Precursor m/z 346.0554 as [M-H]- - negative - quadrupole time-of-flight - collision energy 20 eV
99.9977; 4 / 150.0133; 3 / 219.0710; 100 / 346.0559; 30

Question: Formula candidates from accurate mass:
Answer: C20H11ClFN3 (+0.4 ppm), C13H13N7OS2 (+1.1 ppm), C10H19Cl2N3O6 (-7.0 ppm), C13H14FNO9 (-7.4 ppm); 100 CHNOPSFCl formulas within 10 ppm
Question: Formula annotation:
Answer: C13H13N7OS2
Question: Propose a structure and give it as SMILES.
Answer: O=C(Nc1cnsn1)N1CCN(c2ncnc3sccc23)CC1
